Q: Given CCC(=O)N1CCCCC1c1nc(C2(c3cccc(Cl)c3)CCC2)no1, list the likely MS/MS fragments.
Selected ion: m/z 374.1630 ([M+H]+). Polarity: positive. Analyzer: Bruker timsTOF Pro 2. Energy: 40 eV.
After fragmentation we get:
high [30-100%]: 84.081 | mid [5-30%]: 130.078 | low [0-5%]: 125.015 129.070 137.016 140.107 165.047
